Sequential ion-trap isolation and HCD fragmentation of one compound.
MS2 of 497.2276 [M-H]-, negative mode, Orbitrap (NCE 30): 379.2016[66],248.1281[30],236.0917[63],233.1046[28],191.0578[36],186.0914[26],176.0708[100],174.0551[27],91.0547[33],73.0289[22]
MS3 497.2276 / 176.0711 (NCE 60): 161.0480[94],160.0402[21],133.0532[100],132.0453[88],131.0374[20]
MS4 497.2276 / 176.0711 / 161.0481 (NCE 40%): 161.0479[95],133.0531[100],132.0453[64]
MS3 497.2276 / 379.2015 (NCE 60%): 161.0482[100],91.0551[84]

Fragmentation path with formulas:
C27H33N2O7-, minus C17H23NO5 gives C10H10NO2-, minus CH3 gives C9H7NO2-
C27H33N2O7-, minus C4H6O4 gives C23H27N2O3-
Q: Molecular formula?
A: C27H34N2O7
Q: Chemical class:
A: Carboxylic acids and derivatives / Amino acids, peptides, and analogues
Q: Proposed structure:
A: CCOC(=O)C(CCc1ccccc1)NC(C)C(=O)N1Cc2cc(OC)c(OC)cc2CC1C(=O)O
Q: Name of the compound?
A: Moexipril
